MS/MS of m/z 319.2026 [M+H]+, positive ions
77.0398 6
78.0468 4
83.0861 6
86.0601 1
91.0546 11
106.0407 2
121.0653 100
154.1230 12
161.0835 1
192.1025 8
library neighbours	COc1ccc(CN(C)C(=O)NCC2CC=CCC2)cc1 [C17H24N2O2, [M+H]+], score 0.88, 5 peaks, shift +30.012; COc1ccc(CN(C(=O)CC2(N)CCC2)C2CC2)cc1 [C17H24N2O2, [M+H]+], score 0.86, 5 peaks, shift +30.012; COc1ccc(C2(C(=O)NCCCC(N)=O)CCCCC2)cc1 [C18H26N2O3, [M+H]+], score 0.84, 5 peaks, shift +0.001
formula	C18H26N2O3
groups	amide; methoxy; benzene ring
smiles	c1cc(OC)ccc1CC(=O)NCCNC(=O)CC1CCCC1
name	N-[2-(2-cyclopentylacetamido)ethyl]-2-(4-methoxyphenyl)acetamide
instrument	Bruker timsTOF Pro 2
collision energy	60 eV
ccs	186.5
